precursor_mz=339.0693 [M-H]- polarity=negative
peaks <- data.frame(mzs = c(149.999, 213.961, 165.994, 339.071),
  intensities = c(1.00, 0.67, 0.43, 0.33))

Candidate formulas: C14H17ClN4O2S (+1.5 ppm), C8H12F3N8O2P (-2.1 ppm), C12H13FN6O3S (+3.5 ppm), C11H17FN2O7S (+7.4 ppm); 109 CHNOPSFCl formulas within 10 ppm
Anyone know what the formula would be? C14H17ClN4O2S
Connectivity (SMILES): O=S(=O)(c1c[nH]c2ncc(Cl)cc12)N1CCC2(CCCN2)C1
Instrument: Bruker timsTOF Pro 2
Collision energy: 40 eV
Collision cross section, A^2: 170.8
